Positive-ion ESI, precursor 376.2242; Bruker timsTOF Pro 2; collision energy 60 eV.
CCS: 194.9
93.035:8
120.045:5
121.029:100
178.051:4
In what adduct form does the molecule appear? [M+H]+. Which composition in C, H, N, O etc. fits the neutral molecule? C20H29N3O4. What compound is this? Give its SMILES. C(CC1CCN(C(=O)c2ccc(OCC(N)=O)cc2)CC1)N1CCOCC1.
